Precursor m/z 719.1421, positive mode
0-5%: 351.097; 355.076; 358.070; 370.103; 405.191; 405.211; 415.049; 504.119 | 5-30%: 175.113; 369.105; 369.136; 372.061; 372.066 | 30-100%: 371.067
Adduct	[2M+Na]+
Formula	C14H15F3N2O3S
Instrument	Bruker timsTOF Pro 2
Collision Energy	40 eV
Ccs	247.9
